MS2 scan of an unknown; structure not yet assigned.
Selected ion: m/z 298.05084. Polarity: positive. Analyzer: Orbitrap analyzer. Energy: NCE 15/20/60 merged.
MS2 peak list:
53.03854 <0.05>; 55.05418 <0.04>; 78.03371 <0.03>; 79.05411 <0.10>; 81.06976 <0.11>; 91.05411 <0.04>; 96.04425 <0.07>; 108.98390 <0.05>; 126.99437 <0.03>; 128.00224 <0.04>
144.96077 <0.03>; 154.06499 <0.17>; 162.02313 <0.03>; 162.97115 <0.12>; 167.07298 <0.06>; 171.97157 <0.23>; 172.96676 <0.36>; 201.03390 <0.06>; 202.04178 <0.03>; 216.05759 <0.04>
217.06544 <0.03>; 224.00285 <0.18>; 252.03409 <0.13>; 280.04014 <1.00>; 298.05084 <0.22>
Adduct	[M+H]+
Neutral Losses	H2O (water) to 280.04014
Formula	C13H13Cl2N3O
Smiles	OC1(Cc2cn(-c3ccc(Cl)c(Cl)c3)nn2)CCC1
